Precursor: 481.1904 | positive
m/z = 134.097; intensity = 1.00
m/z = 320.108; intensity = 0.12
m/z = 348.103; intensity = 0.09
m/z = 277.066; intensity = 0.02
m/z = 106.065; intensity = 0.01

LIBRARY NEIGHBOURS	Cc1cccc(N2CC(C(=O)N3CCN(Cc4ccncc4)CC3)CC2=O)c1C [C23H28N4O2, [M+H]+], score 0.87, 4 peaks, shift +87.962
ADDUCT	[M+H]+
CANDIDATE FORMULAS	C25H28N4O4S (0.0 ppm), C14H25FN10O8 (-2.0 ppm), C24H39Cl2FS2 (-4.8 ppm); 154 CHNOPSFCl formulas within 5 ppm
FORMULA	C25H28N4O4S
PRECURSOR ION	C25H29N4O4S+
SMILES	CC(NC(=O)C1CCN(S(=O)(=O)c2ccc(C#N)cc2)CC1)C(=O)N1CCCc2ccccc21
NAME	1-(4-CYANOBENZENESULFONYL)-N-[1-OXO-1-(1,2,3,4-TETRAHYDROQUINOLIN-1-YL)PROPAN-2-YL]PIPERIDINE-4-CARBOXAMIDE
INSTRUMENT	Orbitrap ID-X
COLLISION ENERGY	15% (normalized)
